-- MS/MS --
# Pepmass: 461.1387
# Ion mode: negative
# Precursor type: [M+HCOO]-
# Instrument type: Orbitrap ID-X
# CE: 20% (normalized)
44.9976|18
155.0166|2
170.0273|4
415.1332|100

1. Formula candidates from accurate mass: C21H24N2O5S (-0.2 ppm), C24H21ClN4O (+0.3 ppm), C18H28ClF3O3S (+1.2 ppm), C20H22FN4O3P (-2.1 ppm), C22H20N6OS (-3.4 ppm); 97 CHNOPSFCl formulas within 5 ppm
2. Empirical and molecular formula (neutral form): C21H24N2O5S
3. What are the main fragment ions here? 415.1332 C21H23N2O5S-, 170.0273 C7H8NO2S-
4. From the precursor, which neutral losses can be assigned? CH2O2 (formic acid from the adduct) to 415.1332
5. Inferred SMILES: Cc1ccc(S(=O)(=O)N2CCC(C(=O)Nc3ccc4c(c3)OCCO4)CC2)cc1
